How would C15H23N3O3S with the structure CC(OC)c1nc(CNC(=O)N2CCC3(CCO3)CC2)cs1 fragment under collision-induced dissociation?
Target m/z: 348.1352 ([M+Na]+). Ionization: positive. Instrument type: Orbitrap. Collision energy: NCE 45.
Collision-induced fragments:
above 30% of base peak: [221.0353; 145.0883]
5-30%: [318.1250; 238.0148; 177.0780; 150.0882; 146.0918; 84.0805; 70.0648]
